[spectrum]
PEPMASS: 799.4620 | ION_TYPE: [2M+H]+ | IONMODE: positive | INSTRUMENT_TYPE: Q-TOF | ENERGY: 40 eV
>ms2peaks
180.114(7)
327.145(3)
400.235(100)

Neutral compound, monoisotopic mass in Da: 399.2270. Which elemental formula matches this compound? C21H29N5O3. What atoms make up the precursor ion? C42H59N10O6+. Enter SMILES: O=C(c1cccc(NC(=O)CN2CCC(c3nc(C)no3)CC2)c1)N(CC)CC.
